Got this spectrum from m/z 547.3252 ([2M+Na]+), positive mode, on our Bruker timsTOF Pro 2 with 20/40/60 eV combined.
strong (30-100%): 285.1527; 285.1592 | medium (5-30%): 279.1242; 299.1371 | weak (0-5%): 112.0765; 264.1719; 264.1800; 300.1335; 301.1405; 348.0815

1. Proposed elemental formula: C15H22N2O2
2. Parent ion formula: C30H44N4NaO4+
3. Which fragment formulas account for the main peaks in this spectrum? 112.0765 C6H10NO+
4. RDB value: 6
5. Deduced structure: CCOc1ccccc1CNC(=O)C1CCNCC1
6. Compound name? N-[(2-ethoxyphenyl)methyl]piperidine-4-carboxamide
